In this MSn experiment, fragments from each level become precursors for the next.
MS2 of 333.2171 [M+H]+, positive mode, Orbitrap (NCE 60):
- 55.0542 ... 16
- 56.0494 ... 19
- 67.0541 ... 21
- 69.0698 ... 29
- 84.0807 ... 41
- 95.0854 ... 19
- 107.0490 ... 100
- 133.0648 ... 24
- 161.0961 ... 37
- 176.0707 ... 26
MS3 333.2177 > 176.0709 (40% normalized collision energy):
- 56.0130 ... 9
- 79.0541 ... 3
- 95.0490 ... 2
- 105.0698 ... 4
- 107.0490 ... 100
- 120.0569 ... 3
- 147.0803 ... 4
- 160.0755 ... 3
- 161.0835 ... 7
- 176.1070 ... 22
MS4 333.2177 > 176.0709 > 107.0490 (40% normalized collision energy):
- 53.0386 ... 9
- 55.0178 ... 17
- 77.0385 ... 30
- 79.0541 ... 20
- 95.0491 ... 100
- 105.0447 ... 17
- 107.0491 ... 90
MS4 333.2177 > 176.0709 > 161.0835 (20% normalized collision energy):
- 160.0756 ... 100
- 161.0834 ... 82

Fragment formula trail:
C19H29N2O3+ -(C9H19NO)-> C10H10NO2+ -(C3H3NO)-> C7H7O+
1. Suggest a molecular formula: C19H28N2O3
2. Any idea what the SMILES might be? CC1(C)CC(NC(=O)N2CCC(c3ccc(O)cc3)CC2)CCO1
